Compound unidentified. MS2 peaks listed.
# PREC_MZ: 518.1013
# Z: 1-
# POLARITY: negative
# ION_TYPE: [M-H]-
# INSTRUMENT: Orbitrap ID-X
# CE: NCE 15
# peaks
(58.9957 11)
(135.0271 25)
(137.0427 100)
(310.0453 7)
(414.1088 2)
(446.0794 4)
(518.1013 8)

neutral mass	519.1093
precursor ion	C29H25ClNO2S2-
fragments	446.0794 C26H21ClNS2-; 310.0453 C18H13ClNS-; 137.0427 C8H9S-; 135.0271 C8H7S-; 58.9957 C2H3S-
formula	C29H26ClNO2S2
rdbe	17
groups	carboxylic acid, thioether, benzene ring, pyridine, aryl chloride
smiles	O=C(O)CCSC(SCCc1ccccc1)c1ccc(C=Cc2ccnc3cc(Cl)ccc23)cc1
